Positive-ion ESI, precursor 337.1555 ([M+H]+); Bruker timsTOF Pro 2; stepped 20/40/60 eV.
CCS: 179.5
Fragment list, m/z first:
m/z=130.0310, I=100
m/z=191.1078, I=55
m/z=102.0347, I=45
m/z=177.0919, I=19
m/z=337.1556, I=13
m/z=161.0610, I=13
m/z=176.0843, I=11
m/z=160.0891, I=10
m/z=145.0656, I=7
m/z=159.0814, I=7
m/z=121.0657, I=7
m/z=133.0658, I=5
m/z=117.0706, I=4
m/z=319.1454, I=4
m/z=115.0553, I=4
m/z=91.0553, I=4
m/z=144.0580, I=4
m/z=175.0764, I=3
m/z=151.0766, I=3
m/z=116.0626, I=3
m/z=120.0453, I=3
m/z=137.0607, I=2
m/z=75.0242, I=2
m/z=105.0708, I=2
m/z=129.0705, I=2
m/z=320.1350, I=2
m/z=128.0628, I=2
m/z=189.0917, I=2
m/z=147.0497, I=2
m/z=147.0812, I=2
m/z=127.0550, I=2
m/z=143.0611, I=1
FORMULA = C20H20N2O3
NAME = 4-{3-[(3,5-dimethoxyphenyl)methyl]azetidine-1-carbonyl}benzonitrile
SMILES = COc1cc(CC2CN(C(=O)c3ccc(C#N)cc3)C2)cc(OC)c1
